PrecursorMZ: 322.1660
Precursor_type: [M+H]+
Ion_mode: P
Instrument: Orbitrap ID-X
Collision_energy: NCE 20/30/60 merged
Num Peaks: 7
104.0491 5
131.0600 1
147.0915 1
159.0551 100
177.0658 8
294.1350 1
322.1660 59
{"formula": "C18H19N5O", "groups": "amide, benzene ring, pyridine, pyrrolidine, pyrazole", "name": "N-[1-(1-METHYL-1H-INDAZOLE-3-CARBONYL)PYRROLIDIN-3-YL]PYRIDIN-3-AMINE", "smiles": "N(c1cccnc1)C1CCN(C(=O)c2nn(C)c3ccccc23)C1"}
